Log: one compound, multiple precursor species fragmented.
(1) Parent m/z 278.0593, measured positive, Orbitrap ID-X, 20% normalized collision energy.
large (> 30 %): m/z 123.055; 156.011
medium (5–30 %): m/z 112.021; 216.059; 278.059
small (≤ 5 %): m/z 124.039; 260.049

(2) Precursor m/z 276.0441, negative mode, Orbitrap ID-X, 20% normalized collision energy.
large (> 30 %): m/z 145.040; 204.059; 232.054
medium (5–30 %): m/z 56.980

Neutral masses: 277.0520 from 278.0593 as [M+H]+; 277.0514 from 276.0441 as [M-H]-.
Elemental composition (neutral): C12H11N3O3S. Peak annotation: from the [M+H]+ precursor, 260.049 C12H10N3O2S+, 216.059 C11H10N3S+, 156.011 C6H6NO2S+, 123.055 C6H7N2O+, 112.021 C5H6NS+. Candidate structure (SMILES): c1ccc(C(=O)NCCc2nc(C(=O)O)cs2)nc1.
